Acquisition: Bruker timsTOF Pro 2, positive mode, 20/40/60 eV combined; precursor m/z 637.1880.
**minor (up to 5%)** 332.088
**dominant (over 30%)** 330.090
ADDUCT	[2M+Na]+
FORMULA	C14H17N3O3S
PRECURSOR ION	C28H34N6NaO6S2+
